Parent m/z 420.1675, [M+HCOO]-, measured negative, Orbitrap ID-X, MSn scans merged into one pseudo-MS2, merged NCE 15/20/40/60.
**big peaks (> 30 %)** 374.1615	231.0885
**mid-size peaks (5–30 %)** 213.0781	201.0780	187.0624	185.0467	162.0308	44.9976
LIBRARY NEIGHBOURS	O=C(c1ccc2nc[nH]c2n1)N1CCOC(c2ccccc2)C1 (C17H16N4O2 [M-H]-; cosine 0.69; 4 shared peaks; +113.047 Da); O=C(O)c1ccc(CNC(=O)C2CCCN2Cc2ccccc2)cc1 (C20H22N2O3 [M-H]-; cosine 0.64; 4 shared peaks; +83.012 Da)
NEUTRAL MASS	375.1695
FORMULA	C21H21N5O2
FRAGMENTS	374.1615 C21H20N5O2-, 231.0885 C11H11N4O2-, 213.0781 C11H9N4O-, 201.0780 C10H9N4O-, 187.0624 C9H7N4O-, 185.0467 C9H5N4O-
NEUTRAL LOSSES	CH2O2 (formic acid from the adduct) to 374.1615
SMILES	O=c1c2cnc(N3CCOCC3)nc2ccn1CCc1c[nH]c2ccccc12
